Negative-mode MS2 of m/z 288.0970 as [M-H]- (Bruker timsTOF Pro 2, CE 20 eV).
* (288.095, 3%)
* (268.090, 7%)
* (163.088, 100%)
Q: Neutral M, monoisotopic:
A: 289.1038
Q: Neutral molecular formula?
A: C12H14F3N3O2
Q: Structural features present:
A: amide; imide; aniline nitrogen; urea; benzene ring; trifluoromethyl
Q: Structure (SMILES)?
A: CN(CC(=O)NC(=O)NCC(F)(F)F)c1ccccc1
